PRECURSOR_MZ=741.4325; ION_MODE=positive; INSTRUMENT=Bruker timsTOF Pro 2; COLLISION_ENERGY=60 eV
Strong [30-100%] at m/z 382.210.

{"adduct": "[2M+Na]+", "formula": "C20H29N3O3", "fragments": "382.210 C20H29N3NaO3+", "rdbe": "8"}
